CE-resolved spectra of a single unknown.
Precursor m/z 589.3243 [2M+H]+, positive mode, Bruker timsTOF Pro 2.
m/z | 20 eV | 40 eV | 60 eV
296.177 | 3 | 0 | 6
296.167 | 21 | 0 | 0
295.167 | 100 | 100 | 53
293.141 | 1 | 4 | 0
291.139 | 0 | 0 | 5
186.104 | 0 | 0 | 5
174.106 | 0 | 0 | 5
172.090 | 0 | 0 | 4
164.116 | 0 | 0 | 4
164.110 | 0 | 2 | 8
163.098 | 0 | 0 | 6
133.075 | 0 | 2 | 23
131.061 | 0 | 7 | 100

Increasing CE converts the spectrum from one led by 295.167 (C16H19N6+) to one led by 131.061 (C8H7N2+).
FORMULA	C16H18N6
SMILES	c1ccn2cc(CN3CCn4c(nnc4C4CC4)C3)nc2c1
